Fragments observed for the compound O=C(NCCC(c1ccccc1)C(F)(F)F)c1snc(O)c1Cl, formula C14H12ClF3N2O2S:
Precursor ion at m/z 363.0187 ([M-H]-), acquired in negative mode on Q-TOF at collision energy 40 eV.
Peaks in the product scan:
mz,intensity
90.941,18
132.939,26
139.969,3
196.023,11
215.022,4
216.029,100
236.035,4
256.041,13
363.019,24
